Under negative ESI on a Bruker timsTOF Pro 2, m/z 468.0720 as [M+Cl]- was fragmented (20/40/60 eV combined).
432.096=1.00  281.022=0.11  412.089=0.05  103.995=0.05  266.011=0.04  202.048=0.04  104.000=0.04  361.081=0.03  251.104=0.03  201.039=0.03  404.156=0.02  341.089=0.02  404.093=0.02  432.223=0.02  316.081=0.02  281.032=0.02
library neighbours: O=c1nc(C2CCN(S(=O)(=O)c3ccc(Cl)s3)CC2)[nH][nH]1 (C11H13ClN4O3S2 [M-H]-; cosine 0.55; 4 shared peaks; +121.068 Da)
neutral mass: 433.1032
formula: C16H18F3N5O4S
fragments: 432.096 C16H17F3N5O4S-, 412.089 C16H16F2N5O4S-, 202.048 C9H7F3NO-, 103.995 C3F2NO-
neutral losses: ClH (hydrogen chloride) to 432.096
smiles: O=C(NCC(F)(F)F)c1cccc(S(=O)(=O)N2CCCC(c3nc(=O)[nH][nH]3)C2)c1
